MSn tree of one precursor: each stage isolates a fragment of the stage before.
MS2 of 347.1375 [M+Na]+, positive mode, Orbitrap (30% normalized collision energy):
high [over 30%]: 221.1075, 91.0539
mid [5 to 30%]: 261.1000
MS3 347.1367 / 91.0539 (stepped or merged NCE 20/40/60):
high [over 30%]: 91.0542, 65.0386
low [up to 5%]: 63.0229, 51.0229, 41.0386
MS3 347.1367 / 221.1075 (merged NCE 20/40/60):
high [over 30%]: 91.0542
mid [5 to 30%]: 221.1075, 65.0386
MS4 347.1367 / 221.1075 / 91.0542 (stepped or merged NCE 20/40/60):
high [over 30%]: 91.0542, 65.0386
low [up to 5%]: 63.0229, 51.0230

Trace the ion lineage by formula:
C19H20N2NaO3+, minus C12H13N2NaO3 gives C7H7+
C19H20N2NaO3+, minus C4H7NaO3 gives C15H13N2+, minus C8H6N2 gives C7H7+
FORMULA: C19H20N2O3
NAME: Bindarit
SMILES: c1cccc(Cn2nc(COC(C)(C)C(=O)O)c3ccccc32)c1
